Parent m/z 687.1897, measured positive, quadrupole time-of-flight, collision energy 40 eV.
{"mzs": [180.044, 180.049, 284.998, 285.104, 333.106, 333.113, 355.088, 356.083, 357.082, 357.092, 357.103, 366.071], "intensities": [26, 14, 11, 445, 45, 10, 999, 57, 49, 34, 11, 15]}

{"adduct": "[2M+Na]+", "formula": "C17H17FN2O2S", "precursor_ion": "C34H34F2N4NaO4S2+", "smiles": "CSCc1ccc(NC(=O)c2ccc(F)c(NC(C)=O)c2)cc1"}
